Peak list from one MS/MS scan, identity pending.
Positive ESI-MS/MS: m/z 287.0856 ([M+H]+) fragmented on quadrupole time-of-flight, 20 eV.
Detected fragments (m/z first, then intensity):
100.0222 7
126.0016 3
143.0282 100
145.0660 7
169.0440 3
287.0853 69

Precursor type [M+H]+; M(neutral) = 287.0856 - 1.0073 = 286.0783 Da.
formula_candidates=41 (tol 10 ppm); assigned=C15H14N2O2S; error=+2.5 ppm; rdbe=10
Subformula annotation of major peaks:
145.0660 C10H9O+, loss of C5H6N2OS
143.0282 C5H7N2OS+, loss of C10H8O
126.0016 C5H4NOS+, loss of C10H11NO
100.0222 C4H6NS+, loss of C11H9NO2
Explained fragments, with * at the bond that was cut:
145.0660 *C(C)c1cc2ccccc2o1
143.0282 *NC(=O)c1scnc1C
126.0016 *C(=O)c1scnc1C
100.0222 *c1scnc1C
Output: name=N-[(1S)-1-(1-benzofuran-2-yl)ethyl]-4-methyl-1,3-thiazole-5-carboxamide; formula=C15H14N2O2S; smiles=Cc1ncsc1C(=O)NC(C)c1cc2ccccc2o1
Stereochemistry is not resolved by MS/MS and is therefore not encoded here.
